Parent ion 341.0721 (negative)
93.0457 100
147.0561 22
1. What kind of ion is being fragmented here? [M-H]-
2. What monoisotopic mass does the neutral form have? 342.0787
3. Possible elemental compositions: C16H14N4O3S (+2.1 ppm), C17H7FN8 (+4.7 ppm), C9H17F3O10 (+5.8 ppm), C9H19N4O6PS (+9.0 ppm), C14H13F3N4OS (+9.2 ppm); 105 CHNOPSFCl formulas within 10 ppm
4. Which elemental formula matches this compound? C16H14N4O3S
5. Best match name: 3-{[2-(furan-3-yl)-1,3-thiazol-4-yl]formamido}-N-(pyridin-4-yl)propanamide
6. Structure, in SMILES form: O=C(CCNC(=O)c1csc(-c2ccoc2)n1)Nc1ccncc1
7. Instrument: Bruker timsTOF Pro 2
8. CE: 40 eV
9. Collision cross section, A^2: 178.8
